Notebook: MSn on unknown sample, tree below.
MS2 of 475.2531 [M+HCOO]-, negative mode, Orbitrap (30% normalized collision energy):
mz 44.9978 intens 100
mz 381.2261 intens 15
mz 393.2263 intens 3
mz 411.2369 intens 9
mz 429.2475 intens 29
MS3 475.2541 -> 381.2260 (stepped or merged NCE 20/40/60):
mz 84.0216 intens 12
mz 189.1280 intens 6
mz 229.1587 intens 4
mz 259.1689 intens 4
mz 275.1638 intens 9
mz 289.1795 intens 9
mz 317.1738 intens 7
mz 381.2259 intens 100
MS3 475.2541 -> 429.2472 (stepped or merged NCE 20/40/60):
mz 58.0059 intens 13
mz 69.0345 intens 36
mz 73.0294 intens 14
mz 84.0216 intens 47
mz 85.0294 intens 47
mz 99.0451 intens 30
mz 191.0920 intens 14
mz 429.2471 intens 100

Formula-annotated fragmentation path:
C23H39O10- -(C2H6O4)-> C21H33O6-
C23H39O10- -(CH2O2)-> C22H37O8-
- Predicted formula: C22H38O8
- Molecule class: Organooxygen compounds / Carbohydrates and carbohydrate conjugates
- Translate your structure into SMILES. COC1OC(OC)C(O)(CCC2(C)C(C)CCC3(C)C2CC(O)C(O)C32CO2)C1O
